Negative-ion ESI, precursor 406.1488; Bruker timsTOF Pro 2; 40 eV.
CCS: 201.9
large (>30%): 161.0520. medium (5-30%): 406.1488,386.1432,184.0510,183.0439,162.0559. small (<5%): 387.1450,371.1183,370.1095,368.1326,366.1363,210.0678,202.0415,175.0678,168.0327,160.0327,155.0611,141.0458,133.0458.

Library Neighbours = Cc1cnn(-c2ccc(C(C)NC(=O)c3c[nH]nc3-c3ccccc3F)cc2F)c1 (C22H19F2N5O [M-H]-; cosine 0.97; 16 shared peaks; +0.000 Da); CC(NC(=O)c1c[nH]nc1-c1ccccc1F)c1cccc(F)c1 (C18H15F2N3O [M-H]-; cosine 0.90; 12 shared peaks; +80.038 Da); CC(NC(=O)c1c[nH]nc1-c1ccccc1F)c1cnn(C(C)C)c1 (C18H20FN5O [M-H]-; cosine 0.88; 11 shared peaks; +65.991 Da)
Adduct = [M-H]-
Formula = C22H19F2N5O
Smiles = Cc1nccn1-c1ccc(C(C)NC(=O)c2c[nH]nc2-c2ccccc2F)cc1F
Name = N-{1-[3-fluoro-4-(2-methyl-1H-imidazol-1-yl)phenyl]ethyl}-3-(2-fluorophenyl)-1H-pyrazole-4-carboxamide
